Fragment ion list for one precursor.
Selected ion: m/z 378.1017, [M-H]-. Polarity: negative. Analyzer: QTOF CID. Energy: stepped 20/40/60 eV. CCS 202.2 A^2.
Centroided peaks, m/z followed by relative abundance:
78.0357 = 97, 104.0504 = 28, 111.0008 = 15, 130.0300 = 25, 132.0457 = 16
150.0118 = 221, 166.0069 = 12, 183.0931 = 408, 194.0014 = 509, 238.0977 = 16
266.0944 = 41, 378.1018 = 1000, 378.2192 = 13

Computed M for [M-H]-: 378.1017 + 1.0073 = 379.1090
formula_candidates=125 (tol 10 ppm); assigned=C21H18ClN3O2; error=+0.6 ppm; rdbe=14
How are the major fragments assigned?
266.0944 C15H12N3O2-, loss of C6H5Cl
194.0014 C9H5ClNO2-, loss of C12H12N2
183.0931 C12H11N2-, loss of C9H6ClNO2
150.0118 C8H5ClN-, loss of C13H12N2O2
78.0357 C5H4N-, loss of C16H13ClN2O2
Matched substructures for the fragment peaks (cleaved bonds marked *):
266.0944 *C(=O)NCC(=O)Nc1ccc(Cc2ccncc2)cc1
194.0014 *C(=O)CNC(=O)c1cccc(Cl)c1
183.0931 *Nc1ccc(Cc2ccncc2)cc1
78.0357 *c1ccncc1
Formula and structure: C21H18ClN3O2; O=C(CNC(=O)c1cccc(Cl)c1)Nc1ccc(Cc2ccncc2)cc1
